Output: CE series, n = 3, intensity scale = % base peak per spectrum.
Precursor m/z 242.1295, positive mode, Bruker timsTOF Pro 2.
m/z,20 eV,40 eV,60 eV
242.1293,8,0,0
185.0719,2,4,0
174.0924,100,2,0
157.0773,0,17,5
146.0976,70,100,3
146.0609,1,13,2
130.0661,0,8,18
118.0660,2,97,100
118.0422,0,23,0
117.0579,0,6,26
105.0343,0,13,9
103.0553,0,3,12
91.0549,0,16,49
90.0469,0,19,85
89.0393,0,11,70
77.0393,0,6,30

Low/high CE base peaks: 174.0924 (C11H12NO+) / 118.0660 (C8H8N+).
In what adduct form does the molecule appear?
[M+H]+
Suggest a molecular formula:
C14H15N3O
Identify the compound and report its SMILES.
C(=O)(c1ccc(Cn2cccn2)cc1)N1CCC1
